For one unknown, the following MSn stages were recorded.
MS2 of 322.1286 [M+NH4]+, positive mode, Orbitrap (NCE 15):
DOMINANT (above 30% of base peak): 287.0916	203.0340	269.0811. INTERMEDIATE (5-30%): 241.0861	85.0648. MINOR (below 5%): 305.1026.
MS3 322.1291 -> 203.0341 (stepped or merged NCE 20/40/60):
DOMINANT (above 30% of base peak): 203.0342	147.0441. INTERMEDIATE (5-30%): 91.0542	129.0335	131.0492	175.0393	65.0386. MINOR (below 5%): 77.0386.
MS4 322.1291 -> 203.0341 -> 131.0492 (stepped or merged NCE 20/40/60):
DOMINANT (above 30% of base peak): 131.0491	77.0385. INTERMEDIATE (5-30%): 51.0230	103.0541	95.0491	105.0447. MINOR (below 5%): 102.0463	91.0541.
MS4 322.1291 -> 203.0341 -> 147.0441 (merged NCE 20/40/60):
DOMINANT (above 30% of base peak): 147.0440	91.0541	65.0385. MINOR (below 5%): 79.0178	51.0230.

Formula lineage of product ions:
C16H20NO6+ -(C5H13NO2)-> C11H7O4+ -(C2O2)-> C9H7O2+
{"formula": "C16H16O6", "class": "Coumarins and derivatives / Furanocoumarins", "smiles": "CC(C)(O)C(O)COc1c2occc2cc2ccc(=O)oc12", "name": "Heraclenol"}
